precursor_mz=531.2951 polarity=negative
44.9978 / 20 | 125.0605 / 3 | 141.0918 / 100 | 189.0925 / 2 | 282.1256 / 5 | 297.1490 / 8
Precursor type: [M+HCOO]-
Based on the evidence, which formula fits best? C29H42O6
Formula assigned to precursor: C30H43O8-
MS2 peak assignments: 297.1490 C19H21O3-, 282.1256 C18H18O3-, 141.0918 C8H13O2-, 125.0605 C7H9O2-, 44.9978 CHO2-
Index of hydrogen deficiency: 9
What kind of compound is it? Lipids and lipid-like molecules > Steroids and steroid derivatives > Pregnane steroids
Proposed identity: Hydrocortisone cypionate
Putative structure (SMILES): CC12CCC(=O)C=C1CCC1C2C(O)CC2(C)C1CCC2(O)C(=O)COC(=O)CCC1CCCC1
Which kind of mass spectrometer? Orbitrap ID-X
CE: NCE 60
